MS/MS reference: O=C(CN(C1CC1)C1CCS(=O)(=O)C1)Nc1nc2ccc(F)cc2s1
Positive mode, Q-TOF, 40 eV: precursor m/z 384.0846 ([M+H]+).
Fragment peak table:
Abundant: 188.0744 [C8H14NO2S+]
Less abundant: 216.0690 [C9H14NO3S+]	209.0547	169.0230 [C7H6FN2S+]
Low abundance: 97.0525 [C5H7NO+]	148.0430 [C5H10NO2S+]	119.0165 [C4H7O2S+]	108.0810 [C7H10N+]
